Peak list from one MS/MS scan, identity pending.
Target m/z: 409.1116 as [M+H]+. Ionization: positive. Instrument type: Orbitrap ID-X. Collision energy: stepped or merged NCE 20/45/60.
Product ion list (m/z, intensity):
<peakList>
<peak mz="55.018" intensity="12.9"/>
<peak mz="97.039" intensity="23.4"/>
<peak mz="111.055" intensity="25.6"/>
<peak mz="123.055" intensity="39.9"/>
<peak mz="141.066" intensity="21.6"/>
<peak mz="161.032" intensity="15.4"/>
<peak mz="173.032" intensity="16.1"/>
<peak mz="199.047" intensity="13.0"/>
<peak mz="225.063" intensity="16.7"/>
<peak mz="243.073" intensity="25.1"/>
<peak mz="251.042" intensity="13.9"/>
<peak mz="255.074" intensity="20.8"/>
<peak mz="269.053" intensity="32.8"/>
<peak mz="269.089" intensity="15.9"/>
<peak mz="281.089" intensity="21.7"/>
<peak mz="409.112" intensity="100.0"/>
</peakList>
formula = C18H15F3N4O4
smiles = O=C1C=CN(c2c(F)cc(N3CC(CNc4ccon4)OC3=O)c(F)c2F)CC1
name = Contezolid
